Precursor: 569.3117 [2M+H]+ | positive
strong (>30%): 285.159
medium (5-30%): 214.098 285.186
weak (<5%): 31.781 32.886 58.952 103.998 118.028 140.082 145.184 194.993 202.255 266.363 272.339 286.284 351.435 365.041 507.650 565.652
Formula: C17H20N2O2
Groups: amide; alcohol; benzene ring; pyridine; piperidine
Smiles: CC1CC(CO)CCN1C(=O)c1cccc2ncccc12
Name: [(2S,4S)-2-methyl-1-(quinoline-5-carbonyl)piperidin-4-yl]methanol
Instrument: Bruker timsTOF Pro 2
Collision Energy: 40 eV
Ccs: 228.6
